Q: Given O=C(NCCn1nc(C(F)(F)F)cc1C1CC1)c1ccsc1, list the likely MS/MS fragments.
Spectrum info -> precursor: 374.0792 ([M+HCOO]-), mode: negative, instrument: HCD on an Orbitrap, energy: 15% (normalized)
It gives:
44.998,58% | 175.048,16% C7H6F3N2- | 328.073,100% C14H13F3N3OS-
